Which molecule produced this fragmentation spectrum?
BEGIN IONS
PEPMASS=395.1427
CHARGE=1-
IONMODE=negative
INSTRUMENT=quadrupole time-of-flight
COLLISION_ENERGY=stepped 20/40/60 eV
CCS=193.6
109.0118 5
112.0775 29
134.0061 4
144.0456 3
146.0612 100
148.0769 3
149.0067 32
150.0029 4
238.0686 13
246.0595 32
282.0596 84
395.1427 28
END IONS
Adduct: [M-H]-
Neutral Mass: 396.1508
Formula: C22H24N2O3S
Groups: amide; alcohol; thioether; benzene ring; pyrrolidine
Smiles: O=C(NC1c2ccccc2CC1O)c1ccccc1SCC(=O)N1CCCC1
